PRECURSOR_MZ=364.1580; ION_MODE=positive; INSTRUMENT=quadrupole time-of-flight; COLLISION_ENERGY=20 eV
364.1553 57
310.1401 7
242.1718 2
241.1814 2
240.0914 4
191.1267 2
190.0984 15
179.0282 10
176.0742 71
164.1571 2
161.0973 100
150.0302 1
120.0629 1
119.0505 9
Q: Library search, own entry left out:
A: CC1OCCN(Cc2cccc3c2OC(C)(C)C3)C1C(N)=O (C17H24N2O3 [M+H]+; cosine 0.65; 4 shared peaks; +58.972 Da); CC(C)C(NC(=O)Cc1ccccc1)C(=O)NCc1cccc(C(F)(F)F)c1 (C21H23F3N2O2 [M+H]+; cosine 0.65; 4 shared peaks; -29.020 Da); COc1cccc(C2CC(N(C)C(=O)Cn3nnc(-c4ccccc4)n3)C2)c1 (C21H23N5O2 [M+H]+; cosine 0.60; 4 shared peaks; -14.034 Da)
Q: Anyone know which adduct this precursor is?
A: [M+H]+
Q: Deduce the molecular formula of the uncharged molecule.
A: C19H25NO4S
Q: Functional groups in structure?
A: amide, sulfone, benzene ring
Q: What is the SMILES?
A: C=CCN(C(=O)C1CC(C)(C)Oc2ccccc21)C1CCS(=O)(=O)C1
